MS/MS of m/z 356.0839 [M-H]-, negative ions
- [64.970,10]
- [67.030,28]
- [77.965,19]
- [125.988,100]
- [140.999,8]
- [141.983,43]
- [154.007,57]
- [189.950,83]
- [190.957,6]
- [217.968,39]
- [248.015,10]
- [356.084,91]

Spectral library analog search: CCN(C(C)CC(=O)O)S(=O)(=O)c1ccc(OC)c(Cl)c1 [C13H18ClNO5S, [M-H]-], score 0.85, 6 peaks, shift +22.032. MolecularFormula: C15H20ClN3O3S. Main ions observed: 248.015 C9H11ClNO3S-, 217.968 C7H5ClNO3S-, 190.957 C6H4ClO3S-, 125.988 C6H3ClO-, 77.965 NO2S-, 67.030 C3H3N2-, 64.970 HO2S-. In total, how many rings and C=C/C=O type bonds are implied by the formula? 7. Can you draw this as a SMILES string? CCCOc1cc(S(=O)(=O)NCCCn2ccnc2)ccc1Cl. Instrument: Orbitrap ID-X, MSn scans merged into one pseudo-MS2. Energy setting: NCE 20/40/45/60 merged.
